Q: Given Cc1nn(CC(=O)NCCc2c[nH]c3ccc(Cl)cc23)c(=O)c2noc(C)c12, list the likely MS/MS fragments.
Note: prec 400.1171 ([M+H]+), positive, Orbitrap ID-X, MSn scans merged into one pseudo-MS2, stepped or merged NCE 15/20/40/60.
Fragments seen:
178.0612 100.0 (C8H8N3O2+) / 206.0560 67.1 (C9H8N3O3+) / 56.0130 32.9 (C2H2NO+) / 143.0729 10.1 (C10H9N+) / 43.0179 7.3 (C2H3O+) / 400.1173 4.8 (C19H19ClN5O3+) / 93.0447 4.6 / 81.0446 2.1 / 195.0683 2.0 (C10H12ClN2+)
